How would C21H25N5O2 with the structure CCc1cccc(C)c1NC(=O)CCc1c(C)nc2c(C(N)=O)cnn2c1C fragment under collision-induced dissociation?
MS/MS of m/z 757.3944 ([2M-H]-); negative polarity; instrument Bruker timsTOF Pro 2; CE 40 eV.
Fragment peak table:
(378.1938 100)
(243.0901 19)
(217.1087 13)
